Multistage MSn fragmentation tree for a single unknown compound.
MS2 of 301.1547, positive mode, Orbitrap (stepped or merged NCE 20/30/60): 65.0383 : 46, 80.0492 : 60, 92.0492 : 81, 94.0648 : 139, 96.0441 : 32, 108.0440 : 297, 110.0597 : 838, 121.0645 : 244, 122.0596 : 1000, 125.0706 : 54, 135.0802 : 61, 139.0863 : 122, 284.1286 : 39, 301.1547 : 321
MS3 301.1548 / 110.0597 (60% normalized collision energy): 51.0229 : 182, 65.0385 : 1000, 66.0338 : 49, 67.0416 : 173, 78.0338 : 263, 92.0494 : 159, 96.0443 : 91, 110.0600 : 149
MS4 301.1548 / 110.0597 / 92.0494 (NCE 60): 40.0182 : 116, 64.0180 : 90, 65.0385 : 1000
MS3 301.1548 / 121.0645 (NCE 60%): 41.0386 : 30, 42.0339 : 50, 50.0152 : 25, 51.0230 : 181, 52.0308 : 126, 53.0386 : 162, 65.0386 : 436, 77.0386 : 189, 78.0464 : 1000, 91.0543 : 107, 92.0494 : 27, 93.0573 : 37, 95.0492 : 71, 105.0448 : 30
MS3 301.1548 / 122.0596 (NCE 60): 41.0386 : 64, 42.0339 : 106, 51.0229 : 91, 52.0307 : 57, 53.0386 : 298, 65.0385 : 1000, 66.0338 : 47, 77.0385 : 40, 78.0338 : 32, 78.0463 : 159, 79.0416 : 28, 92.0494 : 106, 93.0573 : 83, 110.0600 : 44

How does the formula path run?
C17H21N2O3+, minus C11H13NO2 gives C6H8NO+, minus H2O gives C6H6N+
C17H21N2O3+, minus C9H12N2O2 gives C8H9O+
C17H21N2O3+, minus C10H13NO2 gives C7H8NO+
{"adduct": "[M+H]+", "formula": "C17H20N2O3", "smiles": "COc1ccc(CCC(=O)NCc2cccnc2OC)cc1"}
